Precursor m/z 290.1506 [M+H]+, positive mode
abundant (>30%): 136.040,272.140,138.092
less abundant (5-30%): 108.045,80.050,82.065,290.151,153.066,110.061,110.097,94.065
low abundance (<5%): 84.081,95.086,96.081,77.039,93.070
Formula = C15H19N3O3
Fragments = 272.140 C15H18N3O2+; 138.092 C8H12NO+; 136.040 C7H6NO2+; 108.045 C6H6NO+; 80.050 C5H6N+
Diagnostic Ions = 84.081 = tetrahydropyridinium (piperidine type)
Groups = amide, lactam, pyridine
Smiles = Cc1ccc(C(=O)NC2CCC(=O)NC23CCC3)c(=O)[nH]1
Instrument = Bruker timsTOF Pro 2
Collision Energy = 20/40/60 eV combined
Ccs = 169.0
